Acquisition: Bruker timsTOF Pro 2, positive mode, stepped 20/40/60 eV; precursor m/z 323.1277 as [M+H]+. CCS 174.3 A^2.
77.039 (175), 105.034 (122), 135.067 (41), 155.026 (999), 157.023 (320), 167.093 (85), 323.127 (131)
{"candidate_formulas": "C11H20FN4O4P (-0.6 ppm), C15H19ClN4O2 (+2.4 ppm), C12H20ClF5N2 (-9.6 ppm); 58 CHNOPSFCl formulas within 10 ppm", "formula": "C15H19ClN4O2", "fragments": "155.026 C8H8ClO+, 105.034 C7H5O+, 77.039 C6H5+", "diagnostic_ions": "77.039 = phenyl", "groups": "methoxy, tertiary amine, benzene ring, pyrrolidine, aryl chloride", "smiles": "COc1ccc(CN2CC(OC)CC2c2ncn[nH]2)cc1Cl"}
